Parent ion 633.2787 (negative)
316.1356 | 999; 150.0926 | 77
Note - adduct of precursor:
[2M-H]-
Exact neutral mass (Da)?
317.1427
Elemental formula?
C18H20FNO3
Any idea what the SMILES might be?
O=C(O)C(CNC(=O)C1CC2C=CC1CC2)c1ccc(F)cc1
MS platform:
Bruker timsTOF Pro 2
Collision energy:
20 eV
Collision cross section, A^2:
250.1
